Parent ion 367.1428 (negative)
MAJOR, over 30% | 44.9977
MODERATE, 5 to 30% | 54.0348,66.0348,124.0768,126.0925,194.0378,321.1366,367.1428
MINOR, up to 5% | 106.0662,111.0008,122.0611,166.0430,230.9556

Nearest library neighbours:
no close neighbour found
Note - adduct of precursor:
[M+HCOO]-
Formulas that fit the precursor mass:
C17H23ClN2O2 (-0.6 ppm), C15H19FN4O3 (+1.5 ppm), C13H21F3N4S (+2.2 ppm), C13H24FN2O4P (-3.6 ppm), C11H23F4N2O2P (+3.9 ppm); 18 CHNOPSFCl formulas within 5 ppm
What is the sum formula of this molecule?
C17H23ClN2O2
Which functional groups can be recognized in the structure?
alcohol; urea; benzene ring; pyrrolidine; aryl chloride
Proposed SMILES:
CCC(NC(=O)N1C2CCC1C(CO)C2)c1ccc(Cl)cc1
Instrument:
Orbitrap ID-X, MSn scans merged into one pseudo-MS2
Energy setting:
stepped or merged NCE 15/20/40/60
